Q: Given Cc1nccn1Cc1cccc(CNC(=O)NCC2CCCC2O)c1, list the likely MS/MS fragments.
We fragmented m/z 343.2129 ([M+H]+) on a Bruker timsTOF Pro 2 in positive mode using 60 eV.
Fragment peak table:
77.0395: 61%; 79.0550: 53%; 81.0706: 39%; 91.0550: 52%; 103.0549: 29%; 105.0703: 76%; 117.0703: 16%; 119.0736: 12%; 120.0813: 46%; 121.0654: 53%; 146.0605: 100%
